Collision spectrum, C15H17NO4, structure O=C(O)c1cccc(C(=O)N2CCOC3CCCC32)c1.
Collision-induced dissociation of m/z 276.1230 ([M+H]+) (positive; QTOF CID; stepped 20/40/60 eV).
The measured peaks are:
+++ >30% at m/z 149.024,276.124,121.029.
++ 5-30% at m/z 193.050,65.039.
+ <5% at m/z 93.034,110.097,192.066,75.023.
